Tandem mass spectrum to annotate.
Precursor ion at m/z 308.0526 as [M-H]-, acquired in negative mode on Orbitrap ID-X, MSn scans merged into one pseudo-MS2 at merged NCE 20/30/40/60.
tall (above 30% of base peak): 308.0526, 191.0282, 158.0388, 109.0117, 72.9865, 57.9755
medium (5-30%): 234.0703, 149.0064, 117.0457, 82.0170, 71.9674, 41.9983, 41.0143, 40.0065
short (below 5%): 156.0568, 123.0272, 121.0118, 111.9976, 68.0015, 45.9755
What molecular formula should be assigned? C13H15N3O2S2
Report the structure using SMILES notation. CCOCc1nnc(NC(=O)CSc2ccccc2)s1
